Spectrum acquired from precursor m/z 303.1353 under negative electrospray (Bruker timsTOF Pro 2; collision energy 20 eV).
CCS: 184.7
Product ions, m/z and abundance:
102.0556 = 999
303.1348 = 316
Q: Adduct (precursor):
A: [M-H]-
Q: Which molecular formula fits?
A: C16H20N2O4
Q: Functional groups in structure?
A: carboxylic acid; amide; lactam; benzene ring
Q: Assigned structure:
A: CCC(NC(=O)Cc1ccc(N2CCCC2=O)cc1)C(=O)O
